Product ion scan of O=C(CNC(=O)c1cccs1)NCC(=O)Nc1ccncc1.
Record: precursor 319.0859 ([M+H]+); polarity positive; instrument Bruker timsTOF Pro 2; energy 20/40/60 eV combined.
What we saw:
319.087	37	C14H15N4O3S+
168.012	8	C7H6NO2S+
152.083	8	C7H10N3O+
140.017	6	C6H6NOS+
110.991	45	C5H3OS+
95.061	100	C5H7N2+
78.035	3	C5H4N+
Ion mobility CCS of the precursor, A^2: 173.0
